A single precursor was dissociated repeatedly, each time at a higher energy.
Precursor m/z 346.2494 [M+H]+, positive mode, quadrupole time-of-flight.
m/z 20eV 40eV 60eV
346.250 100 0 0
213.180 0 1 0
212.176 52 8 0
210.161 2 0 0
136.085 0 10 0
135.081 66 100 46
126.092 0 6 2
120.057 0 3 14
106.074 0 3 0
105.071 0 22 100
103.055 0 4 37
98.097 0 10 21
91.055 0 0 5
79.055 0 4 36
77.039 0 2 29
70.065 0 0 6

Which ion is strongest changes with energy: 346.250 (C20H32N3O2+) at the low end, 105.071 (C8H9+) at the high end.
Q: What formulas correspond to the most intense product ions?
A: 212.176 C11H22N3O+; 135.081 C9H11O+; 105.071 C8H9+; 103.055 C8H7+; 98.097 C6H12N+; 79.055 C6H7+; 77.039 C6H5+
Q: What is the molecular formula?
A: C20H31N3O2
Q: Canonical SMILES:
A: COc1ccccc1C(C)N1CCN(C(=O)C2CCCN(C)C2)CC1
